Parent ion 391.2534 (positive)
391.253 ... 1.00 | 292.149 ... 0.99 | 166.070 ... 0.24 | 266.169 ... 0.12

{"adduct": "[M+H]+", "candidate_formulas": "C18H35FN4O2S (-0.9 ppm), C21H34N4OS (+2.0 ppm), C26H31FN2 (-2.6 ppm), C18H38N4OS2 (-6.6 ppm); 36 CHNOPSFCl formulas within 10 ppm", "formula": "C21H34N4OS", "fragments": "292.149 C15H22N3OS+, 266.169 C14H24N3S+, 166.070 C9H12NS+", "groups": "tertiary amine, urea, piperidine, thiazole", "smiles": "O=C(NC1CCCCC1)NC1CCN(Cc2cnc(C3CCCC3)s2)CC1", "name": "3-cyclohexyl-1-{1-[(2-cyclopentyl-1,3-thiazol-5-yl)methyl]piperidin-4-yl}urea", "instrument": "Bruker timsTOF Pro 2", "collision_energy": "20 eV", "ccs": "204.8"}
